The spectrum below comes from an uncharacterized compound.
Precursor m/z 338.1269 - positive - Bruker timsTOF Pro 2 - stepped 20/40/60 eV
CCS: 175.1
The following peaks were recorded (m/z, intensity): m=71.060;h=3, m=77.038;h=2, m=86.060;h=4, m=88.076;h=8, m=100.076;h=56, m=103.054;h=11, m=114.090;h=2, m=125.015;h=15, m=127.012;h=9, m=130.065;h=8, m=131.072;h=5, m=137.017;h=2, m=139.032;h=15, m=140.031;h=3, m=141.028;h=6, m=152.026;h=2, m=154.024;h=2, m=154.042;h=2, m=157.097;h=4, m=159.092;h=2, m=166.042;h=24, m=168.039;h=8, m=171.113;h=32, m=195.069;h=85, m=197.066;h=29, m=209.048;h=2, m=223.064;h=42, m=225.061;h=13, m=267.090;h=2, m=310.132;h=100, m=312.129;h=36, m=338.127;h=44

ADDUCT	[M+H]+
FORMULA	C16H20ClN3O3
GROUPS	amide, lactam, tertiary amine, benzene ring, piperazine, morpholine, aryl chloride
SMILES	C(C(=O)N1CCOCC1)N1CCNC(=O)C1c1ccccc1Cl
